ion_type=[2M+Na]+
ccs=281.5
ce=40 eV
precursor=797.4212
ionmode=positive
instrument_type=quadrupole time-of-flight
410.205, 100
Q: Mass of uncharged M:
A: 387.2158
Q: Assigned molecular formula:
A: C21H29N3O4
Q: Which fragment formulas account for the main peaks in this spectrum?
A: 410.205 C21H29N3NaO4+
